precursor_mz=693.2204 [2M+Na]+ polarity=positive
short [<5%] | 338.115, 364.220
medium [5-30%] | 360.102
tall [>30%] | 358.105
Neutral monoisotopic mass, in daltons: 335.1149
Q: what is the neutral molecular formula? C15H18ClN5O2
Which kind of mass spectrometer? Bruker timsTOF Pro 2
Collision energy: 40 eV
CCS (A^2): 247.1
